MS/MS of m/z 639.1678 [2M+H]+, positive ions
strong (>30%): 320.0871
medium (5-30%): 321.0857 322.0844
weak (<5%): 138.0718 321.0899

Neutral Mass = 319.0791
Formula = C15H14FN3O2S
Smiles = CN(CC1=Nc2ccccc2S(=O)(=O)N1)c1ccc(F)cc1
Name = 3-{[(4-fluorophenyl)(methyl)amino]methyl}-2H-1lambda6,2,4-benzothiadiazine-1,1-dione
Instrument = Bruker timsTOF Pro 2
Collision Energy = 20 eV
Ccs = 243.9
